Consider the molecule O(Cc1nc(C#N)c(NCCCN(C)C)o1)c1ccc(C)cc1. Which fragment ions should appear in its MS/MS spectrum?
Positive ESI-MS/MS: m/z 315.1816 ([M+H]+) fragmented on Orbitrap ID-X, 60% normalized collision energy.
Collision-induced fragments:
strong (>30%): 58.065 129.102
medium (5-30%): 55.041 68.049 83.073 84.080 86.096 91.054 93.070 135.043 163.074
weak (<5%): 42.034 70.065 72.080 109.064 119.060 121.065 162.066 164.082
